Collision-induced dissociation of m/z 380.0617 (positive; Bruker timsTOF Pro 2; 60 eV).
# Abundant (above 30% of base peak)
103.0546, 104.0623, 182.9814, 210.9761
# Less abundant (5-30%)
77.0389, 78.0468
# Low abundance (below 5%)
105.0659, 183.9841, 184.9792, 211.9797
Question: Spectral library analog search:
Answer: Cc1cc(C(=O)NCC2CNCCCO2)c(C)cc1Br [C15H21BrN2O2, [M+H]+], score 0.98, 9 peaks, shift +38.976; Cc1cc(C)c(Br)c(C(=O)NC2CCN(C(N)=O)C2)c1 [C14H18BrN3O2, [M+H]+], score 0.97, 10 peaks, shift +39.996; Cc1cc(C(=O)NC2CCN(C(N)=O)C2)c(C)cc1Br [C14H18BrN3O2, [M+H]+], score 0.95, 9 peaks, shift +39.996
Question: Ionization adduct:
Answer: [M+H]+
Question: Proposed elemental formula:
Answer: C16H18BrN3O3
Question: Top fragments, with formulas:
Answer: 210.9761 C9H8BrO+, 182.9814 C8H8Br+, 104.0623 C8H8+, 103.0546 C8H7+, 77.0389 C6H5+
Question: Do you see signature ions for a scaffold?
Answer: 77.0389 = phenyl
Question: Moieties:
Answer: amide, alcohol, benzene ring, pyrrolidine, aryl bromide
Question: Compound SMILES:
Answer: Cc1cc(C)c(Br)c(C(=O)N2CC(O)CC2c2nc(C)no2)c1
